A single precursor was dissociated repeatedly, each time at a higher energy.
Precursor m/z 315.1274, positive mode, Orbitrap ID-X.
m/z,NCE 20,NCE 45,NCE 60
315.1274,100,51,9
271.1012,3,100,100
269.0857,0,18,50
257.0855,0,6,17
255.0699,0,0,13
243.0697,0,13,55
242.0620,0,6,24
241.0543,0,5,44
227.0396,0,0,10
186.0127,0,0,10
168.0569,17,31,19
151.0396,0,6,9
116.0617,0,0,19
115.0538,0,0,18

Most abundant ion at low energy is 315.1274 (C16H19N4OS+); at high energy it is 271.1012 (C14H15N4S+).
Adduct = [M+H]+
Fragments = 271.1012 C14H15N4S+, 269.0857 C14H13N4S+, 257.0855 C13H13N4S+, 255.0699 C13H11N4S+, 243.0697 C12H11N4S+, 241.0543 C12H9N4S+
Formula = C16H18N4OS
Smiles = N#Cc1sc2nc(N3CCOCC3)c3c(c2c1N)CCCC3
Name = 1-amino-5-(4-morpholinyl)-6,7,8,9-tetrahydrothieno[2,3-c]isoquinoline-2-carbonitrile
